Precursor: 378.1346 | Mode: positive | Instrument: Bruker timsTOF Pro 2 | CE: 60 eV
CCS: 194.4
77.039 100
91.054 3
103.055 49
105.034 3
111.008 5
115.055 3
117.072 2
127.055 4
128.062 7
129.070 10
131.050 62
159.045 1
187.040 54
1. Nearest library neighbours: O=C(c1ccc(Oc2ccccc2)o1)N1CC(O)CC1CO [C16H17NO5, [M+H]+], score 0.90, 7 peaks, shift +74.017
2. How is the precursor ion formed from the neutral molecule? [M+H]+
3. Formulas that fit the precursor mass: C9H25Cl2N9OS (-1.7 ppm), C22H19NO5 (+2.7 ppm), C17H17F2N5O3 (-7.0 ppm), C16H24ClNO7 (+8.5 ppm), C18H20F5NS (+9.7 ppm); 108 CHNOPSFCl formulas within 10 ppm
4. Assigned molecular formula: C22H19NO5
5. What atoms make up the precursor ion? C22H20NO5+
6. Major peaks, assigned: 187.040 C11H7O3+; 131.050 C9H7O+; 77.039 C6H5+
7. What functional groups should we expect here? carboxylic acid; amide; benzene ring; pyrrolidine; furan
8. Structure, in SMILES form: O=C(O)C1CN(C(=O)c2ccc(Oc3ccccc3)o2)CC1c1ccccc1
